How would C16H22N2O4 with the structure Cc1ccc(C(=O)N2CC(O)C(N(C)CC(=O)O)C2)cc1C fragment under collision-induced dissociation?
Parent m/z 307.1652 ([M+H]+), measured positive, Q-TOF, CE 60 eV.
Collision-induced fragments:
(77.040,39), (79.055,40), (103.055,30), (105.071,100), (133.066,25)
Ion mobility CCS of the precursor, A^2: 173.3
